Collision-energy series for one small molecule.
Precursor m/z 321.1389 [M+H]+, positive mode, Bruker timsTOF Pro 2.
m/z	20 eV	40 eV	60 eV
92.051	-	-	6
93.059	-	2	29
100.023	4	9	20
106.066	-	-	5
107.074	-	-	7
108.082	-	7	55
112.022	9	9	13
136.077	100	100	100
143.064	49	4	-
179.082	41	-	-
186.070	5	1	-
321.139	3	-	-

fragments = 179.082 C9H11N2O2+, 143.064 C6H11N2S+, 136.077 C8H10NO+, 112.022 C5H6NS+, 108.082 C7H10N+, 100.023 C4H6NS+, 93.059 C6H7N+
formula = C15H20N4O2S
smiles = Cc1cc(C)c(CNC(=O)N(C)Cc2cnc(C)s2)c(=O)[nH]1
